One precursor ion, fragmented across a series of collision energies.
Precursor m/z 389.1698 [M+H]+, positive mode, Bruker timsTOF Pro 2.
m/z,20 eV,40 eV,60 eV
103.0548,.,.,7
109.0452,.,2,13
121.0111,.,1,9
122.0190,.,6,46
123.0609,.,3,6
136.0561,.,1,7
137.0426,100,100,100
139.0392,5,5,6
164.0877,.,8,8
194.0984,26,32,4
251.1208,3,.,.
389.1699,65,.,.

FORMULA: C21H25FN2O2S
SMILES: CSc1ccc(CN(C)C(=O)CN2CCOC(c3ccc(F)cc3)C2)cc1
NAME: 2-[2-(4-fluorophenyl)morpholin-4-yl]-N-methyl-N-{[4-(methylsulfanyl)phenyl]methyl}acetamide
